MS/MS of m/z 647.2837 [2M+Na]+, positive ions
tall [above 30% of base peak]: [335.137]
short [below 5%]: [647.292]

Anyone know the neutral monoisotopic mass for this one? 312.1474. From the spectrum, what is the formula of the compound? C18H20N2O3. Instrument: Bruker timsTOF Pro 2. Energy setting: 20 eV. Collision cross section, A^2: 255.1.
